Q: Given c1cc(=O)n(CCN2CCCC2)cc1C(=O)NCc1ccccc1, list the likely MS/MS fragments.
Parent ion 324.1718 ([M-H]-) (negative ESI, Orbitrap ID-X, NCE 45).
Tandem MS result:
intense [above 30% of base peak] at m/z 120.0456 [C7H6NO-] / 94.0298 [C5H4NO-].
moderate [5-30%] at m/z 227.0834 [C13H11N2O2-] / 191.1191 [C11H15N2O-] / 184.0770 / 138.0565 [C7H8NO2-] / 92.0505 [C6H6N-].
